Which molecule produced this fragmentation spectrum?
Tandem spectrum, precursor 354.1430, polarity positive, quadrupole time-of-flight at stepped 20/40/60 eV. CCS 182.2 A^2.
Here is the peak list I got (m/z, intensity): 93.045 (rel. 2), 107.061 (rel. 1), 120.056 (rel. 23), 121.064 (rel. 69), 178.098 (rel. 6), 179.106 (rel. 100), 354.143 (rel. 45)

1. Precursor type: [M+H]+
2. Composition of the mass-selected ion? C17H19F3N3O2+
3. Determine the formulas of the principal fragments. 178.098 C9H12N3O+, 120.056 C6H6N3+
4. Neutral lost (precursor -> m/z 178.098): C8H7F3O
5. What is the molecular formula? C17H18F3N3O2
6. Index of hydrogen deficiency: 9
7. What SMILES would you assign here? Cc1cc(C(=O)N2CC(O)CC2c2cccc(C(F)(F)F)c2)n(C)n1
8. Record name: 1-(1,3-dimethyl-1H-pyrazole-5-carbonyl)-5-[3-(trifluoromethyl)phenyl]pyrrolidin-3-ol
